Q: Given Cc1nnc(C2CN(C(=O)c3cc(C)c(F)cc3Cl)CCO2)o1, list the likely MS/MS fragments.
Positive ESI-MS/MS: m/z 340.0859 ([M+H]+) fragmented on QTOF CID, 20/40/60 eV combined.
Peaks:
107.0301 | 8
116.9910 | 2
143.0068 | 31
171.0017 | 100
214.0438 | 3
340.0866 | 13
